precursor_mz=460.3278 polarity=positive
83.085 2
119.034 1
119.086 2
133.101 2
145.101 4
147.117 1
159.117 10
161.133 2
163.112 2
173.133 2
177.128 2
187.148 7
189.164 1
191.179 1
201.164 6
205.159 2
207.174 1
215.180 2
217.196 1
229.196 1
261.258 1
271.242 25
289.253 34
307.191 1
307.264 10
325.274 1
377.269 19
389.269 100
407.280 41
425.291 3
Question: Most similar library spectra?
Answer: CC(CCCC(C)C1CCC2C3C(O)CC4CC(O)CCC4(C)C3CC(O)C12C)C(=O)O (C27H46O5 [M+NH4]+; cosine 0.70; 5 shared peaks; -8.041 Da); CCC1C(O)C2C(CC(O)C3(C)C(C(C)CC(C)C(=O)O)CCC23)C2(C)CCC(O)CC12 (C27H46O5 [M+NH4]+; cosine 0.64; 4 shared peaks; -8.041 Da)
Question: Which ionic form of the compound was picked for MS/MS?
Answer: [M+NH4]+
Question: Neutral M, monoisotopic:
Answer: 442.2931
Question: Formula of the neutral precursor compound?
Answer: C24H42O7
Question: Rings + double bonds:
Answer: 4
Question: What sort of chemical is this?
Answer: Diterpenoids
Question: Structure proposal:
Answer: CC(CCOC(=O)CCC(=O)O)CCC1(C)C(C)CCC2(C)C1CC(O)C(O)C2(C)O
Question: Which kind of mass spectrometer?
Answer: Orbitrap ID-X
Question: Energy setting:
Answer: 20% (normalized)
